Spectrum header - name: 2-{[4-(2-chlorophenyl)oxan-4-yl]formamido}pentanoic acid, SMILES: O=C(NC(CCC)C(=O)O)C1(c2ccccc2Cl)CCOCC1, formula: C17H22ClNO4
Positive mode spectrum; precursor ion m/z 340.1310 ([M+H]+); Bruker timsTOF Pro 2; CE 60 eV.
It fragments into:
> 30 %	125.016 [C7H6Cl+]
5–30 %	103.055 [C8H7+]	115.054 [C9H7+]	116.062 [C9H8+]	128.063 [C10H8+]	129.071 [C10H9+]	130.078 [C10H10+]	139.031 [C8H8Cl+]	141.070 [C11H9+]	142.078 [C11H10+]	151.031 [C9H8Cl+]
≤ 5 %	77.039 [C6H5+]	89.039 [C7H5+]	99.000	127.055 [C10H7+]	137.016 [C8H6Cl+]	138.995	162.024 [C10H7Cl+]	165.047 [C10H10Cl+]
